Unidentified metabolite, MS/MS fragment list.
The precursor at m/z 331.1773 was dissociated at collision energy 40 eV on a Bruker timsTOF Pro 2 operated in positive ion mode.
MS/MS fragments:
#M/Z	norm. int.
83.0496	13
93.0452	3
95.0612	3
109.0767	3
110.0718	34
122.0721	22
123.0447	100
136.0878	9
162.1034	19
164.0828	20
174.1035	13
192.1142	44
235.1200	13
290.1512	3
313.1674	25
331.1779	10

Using [M+H]+, the arithmetic 331.1773 - 1.0073 gives 330.1700 Da for M.
39 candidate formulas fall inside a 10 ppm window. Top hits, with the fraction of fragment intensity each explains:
C14H23FN4O4 -0.9 ppm, 83%
C17H22N4O3 +2.5 ppm, 100%
C11H23N8O2P +5.6 ppm, 92%
C10H19FN10O2 +7.2 ppm, 91%
Fragment-based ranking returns C17H22N4O3; error = +2.5 ppm, RDBE = 9.
Working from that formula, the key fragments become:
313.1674 C17H21N4O2+, loss of water (H2O)
192.1142 C10H14N3O+, loss of C7H9NO2
123.0447 C7H7O2+, loss of C10H16N4O
122.0721 C6H8N3+, loss of C11H15NO3
110.0718 C5H8N3+, loss of C12H15NO3
Product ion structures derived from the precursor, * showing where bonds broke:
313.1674 *CCC(NC(=O)c1cc(C)c(C)o1)C(C*)Nc1ccnc(C)n1
192.1142 *C1CCOCC1Nc1ccnc(C)n1
123.0447 *C(=O)c1cc(C)c(C)o1
122.0721 *C(*)Nc1ccnc(C)n1
Structure: O=C(NC1CCOCC1Nc1ccnc(C)n1)c1cc(C)c(C)o1 (C17H22N4O3).
